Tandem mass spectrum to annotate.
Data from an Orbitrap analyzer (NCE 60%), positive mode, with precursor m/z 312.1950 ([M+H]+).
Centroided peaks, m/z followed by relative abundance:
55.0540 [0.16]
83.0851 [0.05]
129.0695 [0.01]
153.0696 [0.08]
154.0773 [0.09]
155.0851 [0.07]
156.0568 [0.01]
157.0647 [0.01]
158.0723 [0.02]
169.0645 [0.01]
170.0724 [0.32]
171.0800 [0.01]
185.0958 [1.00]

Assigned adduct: [M+H]+. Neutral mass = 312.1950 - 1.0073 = 311.1877 Da.
Got 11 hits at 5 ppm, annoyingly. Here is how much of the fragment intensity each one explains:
C15H26ClN5 +0.2 ppm, 84%
C20H25NO2 -2.6 ppm, 100%
C11H27FN5O2P -2.9 ppm, 76%
C12H27ClFN5O -3.5 ppm, 66%
Going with C20H25NO2 here - most fragments fit it, -2.6 ppm off, RDBE 9.
Identify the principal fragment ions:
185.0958 C13H13O+, loss of C7H13NO
170.0724 C12H10O+, loss of C8H16NO
155.0851 C12H11+, loss of C8H15NO2
154.0773 C12H10+, loss of C8H16NO2
153.0696 C12H9+, loss of C8H17NO2
83.0851 C6H11+, loss of C14H15NO2
55.0540 C4H7+, loss of C16H19NO2
For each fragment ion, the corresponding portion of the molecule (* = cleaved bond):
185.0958 *C(C)c1ccc2cc(OC)ccc2c1
155.0851 *c1ccc2cc(C(*)C)ccc2c1
154.0773 *c1ccc2cc(C(*)C)ccc2c1
153.0696 *c1ccc2cc(C(*)C)ccc2c1
Annotation: COc1ccc2cc(C(C)C(=O)NC3CCCCC3)ccc2c1, C20H25NO2
